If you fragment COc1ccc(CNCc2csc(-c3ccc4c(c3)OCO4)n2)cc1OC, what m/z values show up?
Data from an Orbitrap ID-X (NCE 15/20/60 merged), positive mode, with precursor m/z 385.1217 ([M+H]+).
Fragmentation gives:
Ion m/z   abundance
-------------------
91.054    0.036
107.049   0.106
108.057   0.058
135.044   0.032
136.052   0.024
151.075   1.000
